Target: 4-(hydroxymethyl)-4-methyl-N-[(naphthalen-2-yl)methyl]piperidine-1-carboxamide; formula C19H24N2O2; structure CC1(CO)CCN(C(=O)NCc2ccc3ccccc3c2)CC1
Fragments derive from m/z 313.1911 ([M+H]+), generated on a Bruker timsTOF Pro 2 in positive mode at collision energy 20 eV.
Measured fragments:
strong (above 30% of base peak):
130.123 [C7H16NO+], 313.192 [C19H25N2O2+]
medium (5-30%):
141.070 [C11H9+], 156.102 [C8H14NO2+], 112.113 [C7H14N+]
Collision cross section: 181.2
